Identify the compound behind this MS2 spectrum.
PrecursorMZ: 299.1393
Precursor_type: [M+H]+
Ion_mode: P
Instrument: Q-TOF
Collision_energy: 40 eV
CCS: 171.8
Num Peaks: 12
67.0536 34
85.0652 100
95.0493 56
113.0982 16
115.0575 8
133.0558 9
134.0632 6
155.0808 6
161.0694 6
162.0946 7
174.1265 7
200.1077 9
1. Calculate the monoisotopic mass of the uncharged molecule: 298.1317
2. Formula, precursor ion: C17H19N2O3+
3. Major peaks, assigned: 95.0493 C6H7O+; 85.0652 C5H9O+; 67.0536 C5H7+
4. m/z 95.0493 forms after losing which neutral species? C11H12N2O2
5. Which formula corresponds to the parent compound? C17H18N2O3
6. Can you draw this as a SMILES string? CCOC1(c2nc(-c3cc4ccccc4o3)no2)CCCC1
